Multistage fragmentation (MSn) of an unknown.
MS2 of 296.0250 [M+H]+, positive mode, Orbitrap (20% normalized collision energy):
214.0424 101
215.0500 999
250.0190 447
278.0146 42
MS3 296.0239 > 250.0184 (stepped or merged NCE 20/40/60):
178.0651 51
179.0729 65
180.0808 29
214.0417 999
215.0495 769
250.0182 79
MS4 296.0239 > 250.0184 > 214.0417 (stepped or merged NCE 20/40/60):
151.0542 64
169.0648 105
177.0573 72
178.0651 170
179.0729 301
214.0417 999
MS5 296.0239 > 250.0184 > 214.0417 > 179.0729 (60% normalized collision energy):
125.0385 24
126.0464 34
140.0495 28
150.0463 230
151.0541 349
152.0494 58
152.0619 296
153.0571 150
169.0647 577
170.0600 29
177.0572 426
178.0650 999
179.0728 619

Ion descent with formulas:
C14H12Cl2NO2+ -(CH2O2)-> C13H10Cl2N+ -(ClH)-> C13H9ClN+ -(Cl)-> C13H9N+
Question: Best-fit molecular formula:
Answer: C14H11Cl2NO2
Question: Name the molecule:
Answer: diclofenac
Question: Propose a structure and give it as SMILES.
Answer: O=C(O)Cc1ccccc1Nc1c(Cl)cccc1Cl
